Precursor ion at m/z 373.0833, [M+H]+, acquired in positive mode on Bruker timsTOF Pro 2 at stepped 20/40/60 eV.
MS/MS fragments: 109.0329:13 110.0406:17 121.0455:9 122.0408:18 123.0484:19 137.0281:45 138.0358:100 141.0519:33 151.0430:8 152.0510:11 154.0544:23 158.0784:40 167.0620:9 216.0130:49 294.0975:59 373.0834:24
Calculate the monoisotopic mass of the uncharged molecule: 372.0755. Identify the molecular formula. C16H15F3N2O3S. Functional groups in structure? amide; aniline nitrogen; sulfonamide; benzene ring; aryl fluoride. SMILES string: CS(=O)(=O)Nc1ccc(F)cc1C(=O)NCCc1cc(F)ccc1F.
